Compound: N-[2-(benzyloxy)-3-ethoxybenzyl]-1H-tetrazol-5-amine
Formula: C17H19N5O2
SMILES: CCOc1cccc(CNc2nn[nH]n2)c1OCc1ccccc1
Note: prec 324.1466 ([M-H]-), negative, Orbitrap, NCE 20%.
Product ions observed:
324.1456 (100, C17H18N5O2-), 281.1286 (4), 232.0831 (2, C10H10N5O2-), 216.0882 (4, C10H10N5O-), 164.0708 (3, C9H10NO2-), 150.0678 (17), 131.0607 (2), 121.0289 (9), 96.0309 (4, C2H2N5-), 84.0309 (3, CH2N5-), 83.0231 (2, CHN5-), 42.0092 (6)
